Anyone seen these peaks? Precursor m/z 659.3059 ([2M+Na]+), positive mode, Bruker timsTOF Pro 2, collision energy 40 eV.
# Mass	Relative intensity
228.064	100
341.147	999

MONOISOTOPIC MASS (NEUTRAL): 318.1580
Which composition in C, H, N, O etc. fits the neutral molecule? C17H22N2O4
Exercise: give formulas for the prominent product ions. 341.147 C17H22N2NaO4+; 228.064 C11H11NNaO3+
Double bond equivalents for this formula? 8
Contained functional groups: carboxylic acid, amide, lactam, benzene ring
Please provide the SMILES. CC(C)CC(NC(=O)C(C)N1Cc2ccccc2C1=O)C(=O)O
